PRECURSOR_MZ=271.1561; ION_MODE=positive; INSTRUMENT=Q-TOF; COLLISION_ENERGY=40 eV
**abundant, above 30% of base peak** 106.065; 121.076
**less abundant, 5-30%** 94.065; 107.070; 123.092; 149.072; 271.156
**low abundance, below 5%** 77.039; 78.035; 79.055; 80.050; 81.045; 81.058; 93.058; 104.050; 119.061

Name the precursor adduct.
[M+H]+
Monoisotopic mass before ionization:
270.1481
Give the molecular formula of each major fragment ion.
149.072 C8H9N2O+; 123.092 C7H11N2+; 121.076 C7H9N2+; 106.065 C7H8N+; 94.065 C6H8N+; 77.039 C6H5+
State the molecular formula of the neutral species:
C15H18N4O
Q: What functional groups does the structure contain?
amide; pyridine; pyrazole
Predicted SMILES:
Cc1cnccc1CNC(=O)C1CCCc2[nH]ncc21
Proper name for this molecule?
N-[(3-methylpyridin-4-yl)methyl]-4,5,6,7-tetrahydro-1H-indazole-4-carboxamide
